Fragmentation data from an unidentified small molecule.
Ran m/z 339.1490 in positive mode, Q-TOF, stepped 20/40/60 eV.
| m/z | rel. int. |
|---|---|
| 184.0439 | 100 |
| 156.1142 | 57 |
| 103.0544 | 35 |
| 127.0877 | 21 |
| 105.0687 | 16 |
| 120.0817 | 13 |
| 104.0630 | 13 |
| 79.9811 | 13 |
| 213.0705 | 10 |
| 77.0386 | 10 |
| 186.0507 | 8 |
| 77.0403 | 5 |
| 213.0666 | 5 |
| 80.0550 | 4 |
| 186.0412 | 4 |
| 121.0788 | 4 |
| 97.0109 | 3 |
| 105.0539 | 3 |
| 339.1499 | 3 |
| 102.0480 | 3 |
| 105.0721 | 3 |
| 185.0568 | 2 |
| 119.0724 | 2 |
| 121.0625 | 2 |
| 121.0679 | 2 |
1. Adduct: [M+H]+
2. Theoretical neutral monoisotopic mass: 338.1413
3. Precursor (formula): C15H23N4O3S+
4. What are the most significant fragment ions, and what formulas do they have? 184.0439 C8H10NO2S+, 156.1142 C7H14N3O+, 103.0544 C8H7+
5. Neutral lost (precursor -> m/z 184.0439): C7H13N3O
6. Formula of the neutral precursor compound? C15H22N4O3S
7. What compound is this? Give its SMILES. CC(NCc1nc(C(C)(C)C)no1)c1cccc(S(N)(=O)=O)c1
